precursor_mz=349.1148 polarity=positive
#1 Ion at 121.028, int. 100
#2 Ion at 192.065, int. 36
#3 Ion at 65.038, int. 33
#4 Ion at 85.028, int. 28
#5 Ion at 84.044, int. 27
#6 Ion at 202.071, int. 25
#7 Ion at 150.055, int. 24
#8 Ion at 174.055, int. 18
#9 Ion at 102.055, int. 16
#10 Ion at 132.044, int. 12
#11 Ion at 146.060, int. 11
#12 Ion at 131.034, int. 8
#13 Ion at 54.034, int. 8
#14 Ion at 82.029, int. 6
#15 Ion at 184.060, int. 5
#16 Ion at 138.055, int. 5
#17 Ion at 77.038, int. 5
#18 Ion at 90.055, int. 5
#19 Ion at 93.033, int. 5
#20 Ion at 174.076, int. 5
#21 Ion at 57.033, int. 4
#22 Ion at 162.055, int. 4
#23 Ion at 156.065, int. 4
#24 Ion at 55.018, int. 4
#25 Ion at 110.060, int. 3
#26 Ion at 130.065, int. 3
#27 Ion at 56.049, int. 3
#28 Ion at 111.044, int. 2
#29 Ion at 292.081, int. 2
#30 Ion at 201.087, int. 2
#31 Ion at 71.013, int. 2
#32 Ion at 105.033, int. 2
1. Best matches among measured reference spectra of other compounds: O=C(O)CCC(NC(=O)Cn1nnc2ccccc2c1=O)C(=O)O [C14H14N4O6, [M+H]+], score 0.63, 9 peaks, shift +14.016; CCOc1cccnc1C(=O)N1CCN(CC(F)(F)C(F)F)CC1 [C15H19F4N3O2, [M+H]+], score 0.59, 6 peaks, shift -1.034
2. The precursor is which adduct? [M+H]+
3. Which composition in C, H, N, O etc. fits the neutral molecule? C15H16N4O6
4. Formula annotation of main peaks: 202.071 C8H12NO5+, 85.028 C4H5O2+, 84.044 C4H6NO+
5. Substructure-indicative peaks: 77.038 = phenyl
6. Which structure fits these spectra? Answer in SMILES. O=C(O)CCC(NC(=O)CCn1nnc2ccccc2c1=O)C(=O)O
7. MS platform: Orbitrap ID-X, MSn scans merged into one pseudo-MS2
8. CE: NCE 15/20/40/60 merged
